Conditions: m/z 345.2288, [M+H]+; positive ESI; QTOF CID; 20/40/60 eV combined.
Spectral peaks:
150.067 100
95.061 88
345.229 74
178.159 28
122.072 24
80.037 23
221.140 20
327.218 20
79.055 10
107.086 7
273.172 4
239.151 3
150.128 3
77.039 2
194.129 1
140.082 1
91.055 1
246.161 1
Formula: C19H28N4O2
Smiles: CN(C)c1cnc(C(=O)N2CC(C)(C)OC3(CC4CCC3C4)C2)cn1
